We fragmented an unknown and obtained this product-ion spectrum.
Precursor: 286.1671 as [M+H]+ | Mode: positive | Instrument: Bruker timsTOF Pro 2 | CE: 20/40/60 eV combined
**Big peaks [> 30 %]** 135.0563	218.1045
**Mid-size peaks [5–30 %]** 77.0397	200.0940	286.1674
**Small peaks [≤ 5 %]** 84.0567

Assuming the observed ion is [M+H]+, M is 286.1671 - 1.0073 = 285.1598 Da.
With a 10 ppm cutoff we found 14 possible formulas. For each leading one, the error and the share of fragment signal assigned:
C12H20FN5O2 -1.0 ppm, 100%
C13H24N3O2P -2.8 ppm, 100%
C15H19N5O +3.0 ppm, 100%
Tie-break: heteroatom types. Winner C15H19N5O (+3.0 ppm, RDBE 9); runner-up C12H20FN5O2 needs more element kinds.
Interpretation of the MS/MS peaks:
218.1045 C10H12N5O+, loss of C5H8
200.0940 C10H10N5+, loss of C5H10O
135.0563 C7H7N2O+, loss of C8H13N3
Substructure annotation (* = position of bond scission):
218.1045 *n1nccc1NC(=O)c1cc(C2CC2)[nH]n1
135.0563 *C(=O)c1cc(C2CC2)[nH]n1
Best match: N-(1-cyclopentyl-1H-pyrazol-5-yl)-5-cyclopropyl-1H-pyrazole-3-carboxamide (C15H19N5O), SMILES O=C(Nc1ccnn1C1CCCC1)c1cc(C2CC2)[nH]n1
